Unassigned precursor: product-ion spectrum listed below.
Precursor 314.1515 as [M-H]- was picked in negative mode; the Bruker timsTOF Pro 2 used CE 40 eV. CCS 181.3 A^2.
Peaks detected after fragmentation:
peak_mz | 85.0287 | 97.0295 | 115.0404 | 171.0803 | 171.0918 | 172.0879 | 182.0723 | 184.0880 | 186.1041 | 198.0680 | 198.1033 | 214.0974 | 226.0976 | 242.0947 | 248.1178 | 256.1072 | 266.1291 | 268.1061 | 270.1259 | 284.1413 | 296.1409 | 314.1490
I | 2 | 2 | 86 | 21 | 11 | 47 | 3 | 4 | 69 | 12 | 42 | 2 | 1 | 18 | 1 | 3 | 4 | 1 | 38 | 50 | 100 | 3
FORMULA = C17H21N3O3
SMILES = Cc1ccccc1-c1cc(NC(=O)C2CCCO2)n(CCO)n1
